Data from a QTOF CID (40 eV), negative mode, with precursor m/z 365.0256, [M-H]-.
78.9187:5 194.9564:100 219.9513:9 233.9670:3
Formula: C14H15BrN4O3
Fragments: 233.9670 C9H5BrN3-; 219.9513 C8H3BrN3-; 194.9564 C7H4BrN2-; 78.9187 Br-
Diagnostic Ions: 78.9187 = bromide
Rdbe: 9
Smiles: NC(=O)C1CCC(CNC(=O)c2c[nH]c3ncc(Br)cc23)O1
